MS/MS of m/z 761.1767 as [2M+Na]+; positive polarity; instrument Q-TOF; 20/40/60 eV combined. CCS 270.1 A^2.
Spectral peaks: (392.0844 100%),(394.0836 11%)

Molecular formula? C19H16FN3O2S
Give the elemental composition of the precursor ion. C38H32F2N6NaO4S2+
